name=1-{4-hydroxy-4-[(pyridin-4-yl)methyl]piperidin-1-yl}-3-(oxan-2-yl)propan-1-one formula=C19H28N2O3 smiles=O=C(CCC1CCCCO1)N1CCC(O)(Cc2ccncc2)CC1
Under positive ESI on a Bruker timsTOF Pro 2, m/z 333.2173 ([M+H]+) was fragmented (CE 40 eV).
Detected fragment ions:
79.0544 <4>
81.0699 <17>
85.0282 <7>
93.0575 <4>
94.0654 <92>
95.0858 <25>
97.0652 <28>
99.0806 <3>
100.0758 <3>
123.0808 <25>
132.0810 <6>
141.0916 <21>
146.0967 <46>
158.0969 <10>
175.1236 <100>
193.1337 <4>
201.1034 <3>
315.2075 <5>
333.2176 <6>
